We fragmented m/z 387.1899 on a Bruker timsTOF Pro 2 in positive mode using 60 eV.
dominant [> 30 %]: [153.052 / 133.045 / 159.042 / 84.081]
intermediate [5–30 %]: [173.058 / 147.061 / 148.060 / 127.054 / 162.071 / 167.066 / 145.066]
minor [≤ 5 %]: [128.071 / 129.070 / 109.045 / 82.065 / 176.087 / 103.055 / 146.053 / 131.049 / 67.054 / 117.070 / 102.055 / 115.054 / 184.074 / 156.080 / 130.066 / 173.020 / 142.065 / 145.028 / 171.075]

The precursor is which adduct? [M+H]+. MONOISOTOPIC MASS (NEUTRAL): 386.1817. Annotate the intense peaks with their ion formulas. 173.058 C9H8F3+, 159.042 C8H6F3+, 147.061 C10H8F+, 133.045 C9H6F+, 84.081 C5H10N+. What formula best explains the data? C19H25F3N2O3. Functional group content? carboxylic acid; amide; tertiary amine; benzene ring; piperidine; trifluoromethyl. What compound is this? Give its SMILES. CC(CC(=O)N1CCC(N(C)CC(=O)O)CC1)c1ccccc1C(F)(F)F. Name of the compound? 2-[methyl(1-{3-[2-(trifluoromethyl)phenyl]butanoyl}piperidin-4-yl)amino]acetic acid.
